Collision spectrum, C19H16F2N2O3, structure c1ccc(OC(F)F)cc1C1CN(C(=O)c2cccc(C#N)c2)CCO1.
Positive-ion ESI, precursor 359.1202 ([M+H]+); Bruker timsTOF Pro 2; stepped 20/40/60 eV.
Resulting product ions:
strong (>30%): 102.035 130.030 359.121
medium (5-30%): 174.056 212.089 291.112 339.114
weak (<5%): 72.045 75.023 204.081 229.076 319.109 341.110
